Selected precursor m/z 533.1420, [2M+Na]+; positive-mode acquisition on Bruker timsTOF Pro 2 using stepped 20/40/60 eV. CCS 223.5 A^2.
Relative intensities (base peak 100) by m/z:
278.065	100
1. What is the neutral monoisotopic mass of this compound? 255.0756
2. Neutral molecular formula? C12H9N5O2
3. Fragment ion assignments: 278.065 C12H9N5NaO2+
